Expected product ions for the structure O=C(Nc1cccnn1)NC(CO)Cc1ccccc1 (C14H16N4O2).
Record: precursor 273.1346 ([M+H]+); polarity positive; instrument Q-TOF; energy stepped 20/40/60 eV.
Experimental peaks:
79.029 / 20 "C4H3N2+" | 91.055 / 73 "C7H7+" | 96.056 / 1000 "C4H6N3+" | 117.070 / 44 "C9H9+" | 122.035 / 124 "C5H4N3O+" | 152.107 / 119 "C9H14NO+" | 273.136 / 30 "C14H17N4O2+"
